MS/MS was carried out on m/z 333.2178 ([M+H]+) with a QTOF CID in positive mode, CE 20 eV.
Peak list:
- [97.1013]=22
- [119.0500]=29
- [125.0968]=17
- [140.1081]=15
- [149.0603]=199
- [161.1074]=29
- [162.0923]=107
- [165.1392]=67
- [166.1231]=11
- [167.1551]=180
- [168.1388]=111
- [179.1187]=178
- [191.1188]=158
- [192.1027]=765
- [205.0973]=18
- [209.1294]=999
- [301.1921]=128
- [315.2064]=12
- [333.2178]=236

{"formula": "C19H28N2O3", "smiles": "COCc1cccc(C(=O)NCCNC(=O)CC2CCCCC2)c1"}
